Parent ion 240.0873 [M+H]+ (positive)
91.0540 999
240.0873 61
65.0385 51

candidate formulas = C12H17NS2 (-0.9 ppm), C11H13NO5 (+2.7 ppm), C9H15F2NO2S (+3.6 ppm); 6 CHNOPSFCl formulas within 5 ppm
formula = C11H13NO5
diagnostic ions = 91.0540 = benzyl/tropylium
smiles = C(OCc1ccccc1)(C(=O)O)C(N)C(=O)O
name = Dl-tboa
instrument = Orbitrap ID-X
collision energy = merged NCE 15/20/60
